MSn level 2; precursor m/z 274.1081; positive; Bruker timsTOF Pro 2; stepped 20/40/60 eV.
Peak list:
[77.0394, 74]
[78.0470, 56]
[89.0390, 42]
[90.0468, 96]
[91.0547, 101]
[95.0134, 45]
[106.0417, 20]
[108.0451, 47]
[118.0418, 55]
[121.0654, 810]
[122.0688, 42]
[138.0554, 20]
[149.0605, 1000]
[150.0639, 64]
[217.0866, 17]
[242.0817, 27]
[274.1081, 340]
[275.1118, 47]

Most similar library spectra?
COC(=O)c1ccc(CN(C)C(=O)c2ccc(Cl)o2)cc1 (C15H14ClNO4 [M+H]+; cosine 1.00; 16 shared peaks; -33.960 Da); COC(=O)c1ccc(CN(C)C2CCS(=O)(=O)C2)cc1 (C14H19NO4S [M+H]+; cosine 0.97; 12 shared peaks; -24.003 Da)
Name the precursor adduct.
[M+H]+
Candidate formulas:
C15H15NO4 (+2.6 ppm), C13H17F2NOS (+3.4 ppm), C10H21F2NOS2 (-8.9 ppm); 25 CHNOPSFCl formulas within 10 ppm
What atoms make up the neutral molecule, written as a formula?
C15H15NO4
Determine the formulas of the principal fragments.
149.0605 C9H9O2+; 121.0654 C8H9O+; 118.0418 C8H6O+; 108.0451 C6H6NO+; 91.0547 C7H7+; 90.0468 C7H6+; 78.0470 C6H6+; 77.0394 C6H5+
Candidate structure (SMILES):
O=C(c1ccco1)N(C)Cc1ccc(C(=O)OC)cc1
